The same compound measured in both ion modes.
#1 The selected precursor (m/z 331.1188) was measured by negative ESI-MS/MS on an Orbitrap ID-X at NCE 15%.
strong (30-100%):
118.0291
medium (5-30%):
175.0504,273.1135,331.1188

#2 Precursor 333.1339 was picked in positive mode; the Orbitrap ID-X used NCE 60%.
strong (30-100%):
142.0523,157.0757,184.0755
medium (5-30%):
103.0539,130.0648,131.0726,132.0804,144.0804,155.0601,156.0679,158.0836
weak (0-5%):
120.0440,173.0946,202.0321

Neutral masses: 332.1261 from 331.1188 as [M-H]-, 332.1266 from 333.1339 as [M+H]+.
Which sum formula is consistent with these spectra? C19H16N4O2
Fragment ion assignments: from the [M+H]+ precursor, 158.0836 C10H10N2+; 157.0757 C10H9N2+; 156.0679 C10H8N2+; 142.0523 C9H6N2+; 130.0648 C9H8N+
Propose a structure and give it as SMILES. Cn1cc(C=NNC(=O)COc2ccccc2C#N)c2ccccc21
What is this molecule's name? 2-(2-cyanophenoxy)-N'-[(1-methyl-1H-indol-3-yl)methylene]acetohydrazide
